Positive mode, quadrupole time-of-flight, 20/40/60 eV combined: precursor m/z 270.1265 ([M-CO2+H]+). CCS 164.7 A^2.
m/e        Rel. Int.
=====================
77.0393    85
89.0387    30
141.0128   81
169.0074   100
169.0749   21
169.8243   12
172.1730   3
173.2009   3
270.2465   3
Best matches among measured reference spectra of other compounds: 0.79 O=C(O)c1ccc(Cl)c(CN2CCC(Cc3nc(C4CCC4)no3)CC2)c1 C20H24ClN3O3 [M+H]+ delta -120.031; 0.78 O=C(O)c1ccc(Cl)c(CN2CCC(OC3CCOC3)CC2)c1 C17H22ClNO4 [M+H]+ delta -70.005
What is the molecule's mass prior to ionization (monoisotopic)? 313.1081
Top-ranked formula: C15H20ClNO4
Annotate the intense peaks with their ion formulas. 169.0074 C8H6ClO2+; 141.0128 C7H6ClO+; 89.0387 C7H5+; 77.0393 C6H5+
Which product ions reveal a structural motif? 77.0393 = phenyl
Please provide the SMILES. COCC1(C)CN(Cc2ccc(C(=O)O)c(Cl)c2)CCO1
